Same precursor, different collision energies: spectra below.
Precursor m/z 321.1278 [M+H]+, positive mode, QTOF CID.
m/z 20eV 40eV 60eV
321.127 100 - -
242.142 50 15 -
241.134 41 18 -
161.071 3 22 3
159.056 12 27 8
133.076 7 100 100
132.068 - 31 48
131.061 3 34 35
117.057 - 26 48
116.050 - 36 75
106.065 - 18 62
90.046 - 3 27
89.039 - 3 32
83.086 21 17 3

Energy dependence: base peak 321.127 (C16H21N2O3S+) at low CE -> 133.076 (C8H9N2+) at high CE.
fragments	242.142 C15H18N2O+; 241.134 C15H17N2O+; 161.071 C9H9N2O+; 159.056 C9H7N2O+; 133.076 C8H9N2+; 132.068 C8H8N2+; 131.061 C8H7N2+; 117.057 C8H7N+
formula	C16H20N2O3S
smiles	CS(=O)(=O)N1CCc2c(NC(=O)CC3C=CCC3)cccc21
